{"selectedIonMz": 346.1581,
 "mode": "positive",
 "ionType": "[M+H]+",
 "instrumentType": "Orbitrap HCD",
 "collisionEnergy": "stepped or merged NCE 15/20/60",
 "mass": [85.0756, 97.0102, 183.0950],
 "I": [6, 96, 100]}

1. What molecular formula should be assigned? C18H23N3O2S
2. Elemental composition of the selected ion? C18H24N3O2S+
3. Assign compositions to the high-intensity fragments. 183.0950 C9H15N2S+, 97.0102 C5H5S+, 85.0756 C4H9N2+
4. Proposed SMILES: CCOc1ccc(NC(=O)N2CCN(Cc3ccsc3)CC2)cc1
